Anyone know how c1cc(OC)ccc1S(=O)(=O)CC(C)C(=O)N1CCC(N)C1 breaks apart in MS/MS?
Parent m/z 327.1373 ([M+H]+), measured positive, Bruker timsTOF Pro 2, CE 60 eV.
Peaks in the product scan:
Big peaks (> 30 %) | 155.0171 [C7H7O2S+]
Mid-size peaks (5–30 %) | 138.0141 [C7H6OS+],127.0222 [C6H7OS+],123.0450,122.9907 [C6H3OS+],111.9988 [C5H4OS+],107.0503 [C7H7O+],97.0114 [C5H5S+],95.0503 [C6H7O+],92.0267 [C6H4O+],77.0398 [C6H5+]
Small peaks (≤ 5 %) | 84.0039
